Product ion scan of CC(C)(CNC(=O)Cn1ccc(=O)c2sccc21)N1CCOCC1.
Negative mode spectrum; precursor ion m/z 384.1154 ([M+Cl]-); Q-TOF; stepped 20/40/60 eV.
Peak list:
HIGH, over 30%: [164.0177 [C8H6NOS-], 348.1383 [C17H22N3O3S-], 384.1158]
MID, 5 to 30%: [134.0067 [C7H4NS-], 150.0013 [C7H4NOS-]]
LOW, up to 5%: [136.0216 [C7H6NS-]]
